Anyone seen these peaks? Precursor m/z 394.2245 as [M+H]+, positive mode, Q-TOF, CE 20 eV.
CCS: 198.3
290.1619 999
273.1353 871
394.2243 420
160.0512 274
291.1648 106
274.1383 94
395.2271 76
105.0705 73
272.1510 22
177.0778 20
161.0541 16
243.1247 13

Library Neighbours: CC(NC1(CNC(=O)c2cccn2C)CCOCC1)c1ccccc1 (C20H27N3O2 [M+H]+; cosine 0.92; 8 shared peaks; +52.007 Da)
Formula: C22H27N5O2
Precursor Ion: C22H28N5O2+
Rdbe: 12
Groups: amide, secondary amine, benzene ring, pyrazole, pyrimidine
Smiles: Cc1ccn2ncc(C(=O)NCC3(NC(C)c4ccccc4)CCOCC3)c2n1
Name: 5-methyl-N-({4-[(1-phenylethyl)amino]oxan-4-yl}methyl)pyrazolo[1,5-a]pyrimidine-3-carboxamide
